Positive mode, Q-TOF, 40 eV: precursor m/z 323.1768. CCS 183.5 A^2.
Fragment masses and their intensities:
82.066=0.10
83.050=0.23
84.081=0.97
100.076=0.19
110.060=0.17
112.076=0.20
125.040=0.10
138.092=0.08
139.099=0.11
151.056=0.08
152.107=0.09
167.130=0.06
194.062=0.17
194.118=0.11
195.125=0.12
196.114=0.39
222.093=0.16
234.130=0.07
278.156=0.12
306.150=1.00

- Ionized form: [M+H]+
- What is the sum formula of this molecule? C17H23FN2O3
- Which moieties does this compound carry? amide, primary amine, benzene ring, piperidine, aryl fluoride
- Best-matching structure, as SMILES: c1cc(F)ccc1OC1CCN(C(=O)C2CCC(CN)O2)CC1
